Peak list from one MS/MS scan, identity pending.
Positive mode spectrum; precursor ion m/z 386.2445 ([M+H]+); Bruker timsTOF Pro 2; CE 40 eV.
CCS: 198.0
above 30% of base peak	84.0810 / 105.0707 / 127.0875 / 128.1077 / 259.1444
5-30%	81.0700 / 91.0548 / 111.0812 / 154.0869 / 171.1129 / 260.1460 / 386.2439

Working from [M+H]+: M = 386.2445 - 1.0073 = 385.2372 Da.
45 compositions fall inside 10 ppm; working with C22H31N3O3 (+1.8 ppm; RDBE 9).
Major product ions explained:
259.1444 C15H19N2O2+, loss of C7H13NO
154.0869 C8H12NO2+, loss of C14H20N2O
128.1077 C7H14NO+, loss of C15H18N2O2
127.0875 C6H11N2O+, loss of C16H21NO2
105.0707 C8H9+, loss of C14H23N3O3
84.0810 C5H10N+, loss of C17H22N2O3; tetrahydropyridinium (piperidine type)
81.0700 C6H9+, loss of C16H23N3O3
Fragment-to-structure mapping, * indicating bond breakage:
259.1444 *C(=O)NC1CCN(C(=O)CCc2ccccc2)CC1
154.0869 *C(=O)N1CC2(CCOCC2)C1
128.1077 *N1CC2(CCOCC2)C1
105.0707 *CCc1ccccc1
Solution: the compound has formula C22H31N3O3 and SMILES O=C(CCc1ccccc1)N1CCC(NC(=O)N2CC3(CCOCC3)C2)CC1.
